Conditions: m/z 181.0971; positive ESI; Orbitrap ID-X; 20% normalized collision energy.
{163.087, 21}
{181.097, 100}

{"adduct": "[M+H]+", "formula": "C9H12N2O2", "fragments": "163.087 C9H11N2O+", "groups": "carboxylic acid, pyrazole", "smiles": "OC(=O)c1n[nH]c2c1CC(C)CC2"}
